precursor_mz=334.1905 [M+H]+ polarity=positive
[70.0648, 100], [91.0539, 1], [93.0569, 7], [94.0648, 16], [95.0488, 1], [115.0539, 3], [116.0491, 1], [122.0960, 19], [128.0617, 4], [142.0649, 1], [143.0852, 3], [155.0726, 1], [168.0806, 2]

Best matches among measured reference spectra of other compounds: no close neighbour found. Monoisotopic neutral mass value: 333.1841. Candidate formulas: C11H21F2N9O (-1.5 ppm), C21H23N3O (-2.7 ppm), C13H25ClFN7 (-3.5 ppm), C14H28N3O4P (+4.4 ppm); 12 CHNOPSFCl formulas within 5 ppm. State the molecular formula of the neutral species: C21H23N3O. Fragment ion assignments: 122.0960 C8H12N+, 94.0648 C6H8N+, 70.0648 C4H8N+. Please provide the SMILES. CCc1ccc(NC(=O)N2CCCC2C(C#N)c2ccccc2)cc1. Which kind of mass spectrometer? Orbitrap ID-X. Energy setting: NCE 60%.
